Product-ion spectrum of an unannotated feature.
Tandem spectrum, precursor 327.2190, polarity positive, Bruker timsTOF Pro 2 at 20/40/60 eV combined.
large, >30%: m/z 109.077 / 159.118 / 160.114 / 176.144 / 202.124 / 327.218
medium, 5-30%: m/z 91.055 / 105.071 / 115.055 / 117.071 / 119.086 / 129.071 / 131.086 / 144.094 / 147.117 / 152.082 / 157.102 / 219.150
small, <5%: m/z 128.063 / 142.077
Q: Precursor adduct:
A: [M+H]+
Q: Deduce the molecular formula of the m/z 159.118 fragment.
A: C12H15+
Q: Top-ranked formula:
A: C19H26N4O
Q: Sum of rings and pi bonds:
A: 9
Q: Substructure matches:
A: urea; benzene ring; pyrazole
Q: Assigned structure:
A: CC(C)c1cccc2c1CCN(C(=O)NCCc1ccnn1C)C2
